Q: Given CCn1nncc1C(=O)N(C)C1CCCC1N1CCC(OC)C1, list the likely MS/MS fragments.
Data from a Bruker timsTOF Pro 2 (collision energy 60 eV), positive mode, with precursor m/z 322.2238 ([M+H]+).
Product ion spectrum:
- Strong (over 30%): 98.097 [C6H12N+], 68.013 [C3H2NO+]
- Medium (5 to 30%): 67.054 [C5H7+], 96.045 [C5H6NO+], 65.039 [C5H5+], 96.081 [C6H10N+]
- Weak (up to 5%): 82.066 [C5H8N+], 68.049 [C4H6N+], 99.057, 80.048 [C5H6N+], 82.029 [C4H4NO+], 165.101 [C9H13N2O+], 79.054 [C6H7+], 96.020 [C3H2N3O+], 70.066 [C4H8N+], 83.073 [C5H9N+]
Ion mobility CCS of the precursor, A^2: 177.7
